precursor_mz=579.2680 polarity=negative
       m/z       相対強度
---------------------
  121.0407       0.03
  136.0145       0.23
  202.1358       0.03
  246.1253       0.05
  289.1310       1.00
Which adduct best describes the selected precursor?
[2M-H]-
exact_mass_neutral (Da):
290.1379
MolecularFormula:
C14H18N4O3
MS2 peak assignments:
289.1310 C14H17N4O3-, 246.1253 C13H16N3O2-, 136.0145 C5H2N3O2-
In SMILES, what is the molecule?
N#Cc1cn(CCC(=O)NC2CCCCC2)c(=O)[nH]c1=O
Which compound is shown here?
3-(5-cyano-2,4-dioxo-1,2,3,4-tetrahydropyrimidin-1-yl)-N-cyclohexylpropanamide
Which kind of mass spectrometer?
Bruker timsTOF Pro 2
CE:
stepped 20/40/60 eV
CCS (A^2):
224.8
